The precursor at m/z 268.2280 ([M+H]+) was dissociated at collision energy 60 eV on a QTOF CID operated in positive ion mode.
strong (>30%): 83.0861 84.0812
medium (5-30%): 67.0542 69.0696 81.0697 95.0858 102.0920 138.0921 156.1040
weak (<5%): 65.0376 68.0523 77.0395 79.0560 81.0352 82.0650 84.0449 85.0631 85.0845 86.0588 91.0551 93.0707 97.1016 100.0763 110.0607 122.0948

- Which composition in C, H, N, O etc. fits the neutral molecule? C16H29NO2
- Annotated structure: CCC(CC1CCCCC1)C(=O)N1CCC(O)CC1
